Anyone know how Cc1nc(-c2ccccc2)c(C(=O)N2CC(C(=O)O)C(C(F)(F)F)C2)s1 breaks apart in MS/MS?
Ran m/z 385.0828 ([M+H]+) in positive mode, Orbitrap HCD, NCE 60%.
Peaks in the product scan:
89.0385 44
98.0399 23
133.0106 999
138.0525 86 C5H7F3N+
161.0056 50
174.0373 107
202.0322 230 C11H8NOS+
